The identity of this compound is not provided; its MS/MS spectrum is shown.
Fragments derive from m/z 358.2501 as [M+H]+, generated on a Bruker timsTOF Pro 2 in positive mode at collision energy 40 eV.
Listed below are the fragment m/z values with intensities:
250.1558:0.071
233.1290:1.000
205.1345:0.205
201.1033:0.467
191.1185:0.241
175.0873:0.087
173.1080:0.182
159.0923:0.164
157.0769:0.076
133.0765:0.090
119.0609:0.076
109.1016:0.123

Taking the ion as [M+H]+, the neutral mass is 358.2501 - 1.0073 = 357.2428 Da.
Candidates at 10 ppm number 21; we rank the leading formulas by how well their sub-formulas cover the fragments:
C21H31N3O2 +3.3 ppm, 100%
C16H32ClN7 +5.7 ppm, 79%
C14H28FN9O +7.7 ppm, 65%
C11H29F2N9O2 +4.5 ppm, 63%
C12H33FN7O2P +3.0 ppm, 58%
Fragment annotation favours C21H31N3O2, with a +3.3 ppm error and RDBE of 8.
Interpreting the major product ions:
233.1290 C13H17N2O2+, loss of C8H15N
205.1345 C12H17N2O+, loss of C9H15NO
201.1033 C12H13N2O+, loss of C9H19NO
191.1185 C11H15N2O+, loss of C10H17NO
175.0873 C10H11N2O+, loss of C11H21NO
173.1080 C11H13N2+, loss of C10H19NO2
159.0923 C10H11N2+, loss of C11H21NO2
133.0765 C8H9N2+, loss of C13H23NO2
109.1016 C8H13+, loss of C13H19N3O2
The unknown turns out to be N-[2-(cyclohex-1-en-1-yl)ethyl]-1-[1-(2-methoxyethyl)-1H-pyrazol-5-yl]bicyclo[2.1.1]hexane-5-carboxamide; its formula is C21H31N3O2 and its SMILES is COCCn1nccc1C12CCC(C1)C2C(=O)NCCC1=CCCCC1.
